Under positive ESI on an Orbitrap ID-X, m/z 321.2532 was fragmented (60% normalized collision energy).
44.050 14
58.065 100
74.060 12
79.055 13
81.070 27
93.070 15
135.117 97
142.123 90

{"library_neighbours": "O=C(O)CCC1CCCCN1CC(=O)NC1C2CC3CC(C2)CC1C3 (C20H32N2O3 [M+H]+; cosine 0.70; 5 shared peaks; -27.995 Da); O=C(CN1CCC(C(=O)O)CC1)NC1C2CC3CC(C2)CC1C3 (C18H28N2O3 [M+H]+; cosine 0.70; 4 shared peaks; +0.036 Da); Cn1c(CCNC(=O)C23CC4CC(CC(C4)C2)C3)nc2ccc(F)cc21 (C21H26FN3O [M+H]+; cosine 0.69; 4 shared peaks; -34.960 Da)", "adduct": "[M+H]+", "formula": "C19H32N2O2", "fragments": "142.123 C8H16NO+; 135.117 C10H15+; 93.070 C7H9+; 81.070 C6H9+; 79.055 C6H7+; 74.060 C3H8NO+; 58.065 C3H8N+; 44.050 C2H6N+", "smiles": "CN(CC(=O)NC12CC3CC(CC(C3)C1)C2)CC1CCCC1O"}
